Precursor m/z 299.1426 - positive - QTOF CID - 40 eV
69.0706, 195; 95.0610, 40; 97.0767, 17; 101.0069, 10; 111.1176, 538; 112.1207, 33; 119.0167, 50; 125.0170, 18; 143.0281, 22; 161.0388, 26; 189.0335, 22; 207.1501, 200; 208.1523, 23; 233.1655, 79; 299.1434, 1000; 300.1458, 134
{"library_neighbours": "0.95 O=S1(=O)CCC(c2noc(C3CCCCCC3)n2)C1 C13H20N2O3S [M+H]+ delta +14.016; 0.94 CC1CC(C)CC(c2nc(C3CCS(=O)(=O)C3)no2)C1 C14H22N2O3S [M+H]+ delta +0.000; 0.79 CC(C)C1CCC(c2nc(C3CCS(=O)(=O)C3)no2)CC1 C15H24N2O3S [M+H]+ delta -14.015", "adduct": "[M+H]+", "neutral_mass": "298.1351", "formula": "C14H22N2O3S", "rdbe": "5", "smiles": "CC1(C)CCC(c2nc(C3CCS(=O)(=O)C3)no2)CC1"}
